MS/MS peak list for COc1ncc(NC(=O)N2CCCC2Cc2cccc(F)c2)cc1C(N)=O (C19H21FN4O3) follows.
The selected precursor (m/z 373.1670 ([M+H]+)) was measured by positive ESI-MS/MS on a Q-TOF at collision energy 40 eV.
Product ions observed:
109.045 10
119.024 9
121.040 8
135.061 7
177.030 100
178.103 18
180.119 9
194.056 10
CCS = 186.6
